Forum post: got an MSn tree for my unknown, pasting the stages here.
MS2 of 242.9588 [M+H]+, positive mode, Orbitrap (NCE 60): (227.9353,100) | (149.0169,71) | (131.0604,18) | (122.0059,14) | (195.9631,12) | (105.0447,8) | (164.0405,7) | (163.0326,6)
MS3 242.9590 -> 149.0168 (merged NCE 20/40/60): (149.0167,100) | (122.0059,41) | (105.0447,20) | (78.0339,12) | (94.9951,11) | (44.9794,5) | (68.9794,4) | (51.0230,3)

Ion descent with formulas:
C8H8BrN2S+ -(CH3Br)-> C7H5N2S+
FORMULA	C8H7BrN2S
NAME	6-bromo-2-methylsulfanyl-1H-benzimidazole
SMILES	c1c(Br)ccc2nc(SC)[nH]c12
